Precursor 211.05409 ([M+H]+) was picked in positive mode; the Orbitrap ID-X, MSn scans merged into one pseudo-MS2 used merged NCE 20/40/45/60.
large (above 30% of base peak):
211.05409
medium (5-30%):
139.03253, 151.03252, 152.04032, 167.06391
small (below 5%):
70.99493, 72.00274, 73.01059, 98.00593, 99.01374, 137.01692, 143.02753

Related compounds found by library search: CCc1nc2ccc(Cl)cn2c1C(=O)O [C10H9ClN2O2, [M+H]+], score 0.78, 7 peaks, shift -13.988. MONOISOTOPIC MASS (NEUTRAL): 210.0463. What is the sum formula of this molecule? C9H10N2O2S. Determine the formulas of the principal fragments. 167.06391 C8H11N2S+, 152.04032 C7H8N2S+, 151.03252 C7H7N2S+. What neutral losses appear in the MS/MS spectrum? CO2 (carbon dioxide) to 167.06391. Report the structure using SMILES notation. CCc1nc2sc(C)cn2c1C(=O)O.
